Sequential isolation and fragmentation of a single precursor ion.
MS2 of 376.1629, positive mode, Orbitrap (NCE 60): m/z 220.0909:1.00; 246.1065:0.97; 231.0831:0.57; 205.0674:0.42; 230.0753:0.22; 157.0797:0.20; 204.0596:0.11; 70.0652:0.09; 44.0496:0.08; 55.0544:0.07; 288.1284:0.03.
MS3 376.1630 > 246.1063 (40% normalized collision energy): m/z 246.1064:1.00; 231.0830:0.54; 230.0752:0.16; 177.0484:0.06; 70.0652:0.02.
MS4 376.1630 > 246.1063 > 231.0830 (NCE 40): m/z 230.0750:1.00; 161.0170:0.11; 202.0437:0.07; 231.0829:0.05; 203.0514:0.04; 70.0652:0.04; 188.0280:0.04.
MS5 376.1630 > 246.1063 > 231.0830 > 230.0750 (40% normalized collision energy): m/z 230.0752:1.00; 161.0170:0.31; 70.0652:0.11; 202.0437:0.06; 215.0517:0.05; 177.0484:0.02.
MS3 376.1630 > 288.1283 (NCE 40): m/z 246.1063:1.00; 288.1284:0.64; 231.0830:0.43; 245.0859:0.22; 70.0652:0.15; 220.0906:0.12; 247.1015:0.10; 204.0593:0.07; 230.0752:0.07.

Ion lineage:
C18H26N5S2+ -(C5H10N2S)-> C13H16N3S+ -(CH3)-> C12H13N3S+ -(H)-> C12H12N3S+
C18H26N5S2+ -(C4H8S)-> C14H18N5S+
adduct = [M+H]+
formula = C18H25N5S2
smiles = CC(C)c1cc2c(N3CCN(C4=NCC(C)(C)S4)CC3)ncnc2s1
name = MI-3
